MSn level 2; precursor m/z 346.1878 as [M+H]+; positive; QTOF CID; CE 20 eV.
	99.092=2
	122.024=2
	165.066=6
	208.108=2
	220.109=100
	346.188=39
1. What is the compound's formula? C17H23N5O3
2. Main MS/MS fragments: 220.109 C11H14N3O2+; 165.066 C8H9N2O2+
3. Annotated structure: CC(C)(C)c1nc(CN2CCN(C(=O)c3cccnc3O)CC2)no1
